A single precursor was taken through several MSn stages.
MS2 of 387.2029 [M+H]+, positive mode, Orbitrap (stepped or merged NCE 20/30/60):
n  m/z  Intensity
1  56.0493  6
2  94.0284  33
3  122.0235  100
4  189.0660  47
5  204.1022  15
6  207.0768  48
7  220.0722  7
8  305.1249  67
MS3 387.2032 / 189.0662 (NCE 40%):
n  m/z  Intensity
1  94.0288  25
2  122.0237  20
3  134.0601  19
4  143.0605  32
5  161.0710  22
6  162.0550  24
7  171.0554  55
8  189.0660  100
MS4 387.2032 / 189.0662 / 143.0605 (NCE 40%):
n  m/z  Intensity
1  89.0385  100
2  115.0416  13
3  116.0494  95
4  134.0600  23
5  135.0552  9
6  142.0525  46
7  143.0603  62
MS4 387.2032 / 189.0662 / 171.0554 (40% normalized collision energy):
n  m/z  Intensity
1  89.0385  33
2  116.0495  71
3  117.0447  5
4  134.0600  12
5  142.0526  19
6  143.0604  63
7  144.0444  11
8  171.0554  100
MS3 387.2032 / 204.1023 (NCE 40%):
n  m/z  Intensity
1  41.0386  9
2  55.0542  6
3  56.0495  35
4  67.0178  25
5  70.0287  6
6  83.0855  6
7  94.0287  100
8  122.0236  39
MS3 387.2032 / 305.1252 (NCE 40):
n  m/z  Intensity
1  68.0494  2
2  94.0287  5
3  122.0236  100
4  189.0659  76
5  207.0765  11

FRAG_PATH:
C20H27N4O4+, minus C10H18N2O2 gives C10H9N2O2+, minus CH2O2 gives C9H7N2+
C20H27N4O4+, minus C10H18N2O2 gives C10H9N2O2+, minus H2O gives C10H7N2O+
C20H27N4O4+, minus C8H13N3O2 gives C12H14NO2+
C20H27N4O4+, minus C6H10 gives C14H17N4O4+
Formula: C20H26N4O4
Smiles: C1CCCC(Oc2cc(C(=O)N3CC(O)CC3c3nnc(CC)o3)ccn2)C1
